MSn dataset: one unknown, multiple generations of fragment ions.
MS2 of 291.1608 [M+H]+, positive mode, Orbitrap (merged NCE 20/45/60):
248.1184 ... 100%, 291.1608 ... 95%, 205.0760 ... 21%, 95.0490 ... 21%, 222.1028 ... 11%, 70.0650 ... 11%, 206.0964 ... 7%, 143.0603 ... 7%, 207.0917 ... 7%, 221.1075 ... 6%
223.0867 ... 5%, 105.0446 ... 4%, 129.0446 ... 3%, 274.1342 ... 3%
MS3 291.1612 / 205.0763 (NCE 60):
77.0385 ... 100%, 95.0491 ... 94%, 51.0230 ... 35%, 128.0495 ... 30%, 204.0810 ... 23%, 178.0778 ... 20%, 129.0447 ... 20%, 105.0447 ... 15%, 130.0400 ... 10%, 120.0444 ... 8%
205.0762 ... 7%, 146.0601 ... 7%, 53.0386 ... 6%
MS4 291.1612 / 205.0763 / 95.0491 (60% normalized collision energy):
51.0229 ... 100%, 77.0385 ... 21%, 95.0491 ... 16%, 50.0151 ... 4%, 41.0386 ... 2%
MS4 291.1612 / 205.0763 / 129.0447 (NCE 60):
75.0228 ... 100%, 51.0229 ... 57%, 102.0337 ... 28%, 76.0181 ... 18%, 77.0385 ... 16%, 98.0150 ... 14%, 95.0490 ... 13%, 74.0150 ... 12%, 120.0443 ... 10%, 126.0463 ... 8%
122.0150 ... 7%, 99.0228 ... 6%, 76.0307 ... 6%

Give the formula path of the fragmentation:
C18H19N4+, minus C4H10N2 gives C14H9N2+, minus C6H4 gives C8H5N2+
1. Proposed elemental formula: C18H18N4
2. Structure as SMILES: c1ccc(-c2nc(N3CCNCC3)nc3ccccc23)cc1
